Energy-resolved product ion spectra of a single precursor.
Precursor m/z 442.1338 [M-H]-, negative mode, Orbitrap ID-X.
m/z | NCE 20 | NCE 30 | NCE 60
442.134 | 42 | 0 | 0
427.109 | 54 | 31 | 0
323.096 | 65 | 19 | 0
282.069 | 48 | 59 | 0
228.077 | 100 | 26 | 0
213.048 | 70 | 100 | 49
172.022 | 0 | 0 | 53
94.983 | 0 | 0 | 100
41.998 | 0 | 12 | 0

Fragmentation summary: 427.109 C23H17N5O2S-; 228.077 C12H10N3O2-; 213.048 C12H9N2S-; 41.998 CNO-. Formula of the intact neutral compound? C24H21N5O2S. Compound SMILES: Cc1nn(-c2ccccc2)c2sc(C(=O)Nc3c(C)n(C)n(-c4ccccc4)c3=O)cc12.
